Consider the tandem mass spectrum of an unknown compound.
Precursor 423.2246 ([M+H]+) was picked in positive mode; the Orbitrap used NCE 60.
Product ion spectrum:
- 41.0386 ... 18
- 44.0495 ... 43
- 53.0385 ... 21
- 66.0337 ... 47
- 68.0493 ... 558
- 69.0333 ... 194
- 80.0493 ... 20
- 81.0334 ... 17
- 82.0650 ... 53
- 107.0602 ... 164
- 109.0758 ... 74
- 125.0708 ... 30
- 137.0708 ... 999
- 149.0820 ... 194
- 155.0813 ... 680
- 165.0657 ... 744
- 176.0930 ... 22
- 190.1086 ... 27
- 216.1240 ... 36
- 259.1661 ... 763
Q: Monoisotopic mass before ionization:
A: 422.2179
Q: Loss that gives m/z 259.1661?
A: C8H8N2O2
Q: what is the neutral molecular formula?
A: C21H26N8O2
Q: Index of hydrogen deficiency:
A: 13
Q: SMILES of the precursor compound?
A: CCc1nnc2ccc(N3CC4CN(C(=O)Cn5cnc(C)c(C)c5=O)CC4C3)nn12
